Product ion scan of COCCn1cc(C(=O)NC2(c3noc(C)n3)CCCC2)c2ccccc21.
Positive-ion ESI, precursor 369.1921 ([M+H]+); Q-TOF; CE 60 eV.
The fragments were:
m/z 144.045 100 C9H6NO+, 202.087 59 C12H12NO2+, 116.050 21 C8H6N+, 170.061 16 C11H8NO+, 158.061 6 C10H8NO+, 130.066 6 C9H8N+, 115.055 5 C9H7+, 129.057 4 C9H7N+, 144.082 4 C10H10N+, 142.066 3 C10H8N+, 89.039 3, 143.073 2 C10H9N+.
